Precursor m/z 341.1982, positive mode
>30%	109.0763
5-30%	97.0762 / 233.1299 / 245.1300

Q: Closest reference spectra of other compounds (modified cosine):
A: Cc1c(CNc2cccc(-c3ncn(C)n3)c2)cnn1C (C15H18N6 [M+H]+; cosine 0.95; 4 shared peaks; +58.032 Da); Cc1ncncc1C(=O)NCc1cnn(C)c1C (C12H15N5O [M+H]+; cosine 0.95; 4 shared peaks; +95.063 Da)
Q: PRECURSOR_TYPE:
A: [M+H]+
Q: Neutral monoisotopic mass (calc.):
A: 340.1899
Q: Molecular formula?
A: C19H24N4O2
Q: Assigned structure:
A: n1(C(C)C)ccc2c(OCC(=O)NCc3c(C)n[nH]c3C)cccc21
Q: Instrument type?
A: Orbitrap ID-X
Q: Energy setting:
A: 20% (normalized)
